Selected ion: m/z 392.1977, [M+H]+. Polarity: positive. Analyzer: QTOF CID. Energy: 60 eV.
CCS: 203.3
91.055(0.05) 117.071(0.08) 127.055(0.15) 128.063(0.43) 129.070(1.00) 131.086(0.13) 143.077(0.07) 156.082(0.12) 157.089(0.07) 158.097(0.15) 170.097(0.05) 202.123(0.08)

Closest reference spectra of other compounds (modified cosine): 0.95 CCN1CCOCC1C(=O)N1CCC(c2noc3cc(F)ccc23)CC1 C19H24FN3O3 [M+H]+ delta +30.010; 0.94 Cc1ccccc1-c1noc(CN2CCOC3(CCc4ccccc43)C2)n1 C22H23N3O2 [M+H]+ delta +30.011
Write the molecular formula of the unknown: C23H25N3O3
Formula, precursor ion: C23H26N3O3+
Which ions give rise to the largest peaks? 202.123 C13H16NO+; 158.097 C11H12N+; 156.082 C11H10N+; 131.086 C10H11+; 129.070 C10H9+; 128.063 C10H8+; 127.055 C10H7+; 117.071 C9H9+
Which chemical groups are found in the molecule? tertiary amine, benzene ring, morpholine
Candidate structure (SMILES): CCOc1ccc(-c2noc(CN3CCOC4(CCc5ccccc54)C3)n2)cc1
Which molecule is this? 4'-{[3-(4-ethoxyphenyl)-1,2,4-oxadiazol-5-yl]methyl}-2,3-dihydrospiro[indene-1,2'-morpholine]
